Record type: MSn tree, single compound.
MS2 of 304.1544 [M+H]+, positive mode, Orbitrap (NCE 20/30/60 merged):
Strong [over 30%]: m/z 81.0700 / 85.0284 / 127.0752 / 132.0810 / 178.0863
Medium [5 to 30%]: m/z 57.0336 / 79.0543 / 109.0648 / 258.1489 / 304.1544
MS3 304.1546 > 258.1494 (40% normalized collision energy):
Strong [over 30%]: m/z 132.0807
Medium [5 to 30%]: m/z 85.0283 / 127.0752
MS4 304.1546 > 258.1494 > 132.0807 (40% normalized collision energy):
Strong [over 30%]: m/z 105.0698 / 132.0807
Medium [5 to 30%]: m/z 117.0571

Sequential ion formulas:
C17H22NO4+ -(CH2O2)-> C16H20NO2+ -(C7H10O2)-> C9H10N+
1. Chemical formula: C17H21NO4
2. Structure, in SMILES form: O=C(O)C1c2ccccc2CCN1C(=O)CCC1CCCO1
